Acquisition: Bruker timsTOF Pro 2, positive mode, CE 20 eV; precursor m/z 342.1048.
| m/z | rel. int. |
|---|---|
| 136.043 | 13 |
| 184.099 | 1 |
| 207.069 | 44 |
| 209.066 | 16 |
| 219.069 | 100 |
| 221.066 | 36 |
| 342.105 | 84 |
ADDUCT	[M+H]+
NEUTRAL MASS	341.0965
CANDIDATE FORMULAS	C15H20ClN3O2S (+3.1 ppm), C10H20FN5O3S2 (-4.8 ppm), C11H18F3N5S2 (+5.7 ppm); 78 CHNOPSFCl formulas within 10 ppm
FORMULA	C15H20ClN3O2S
SMILES	Cc1nn(-c2ccc(Cl)cc2)c(C)c1CNCCS(C)(=O)=O
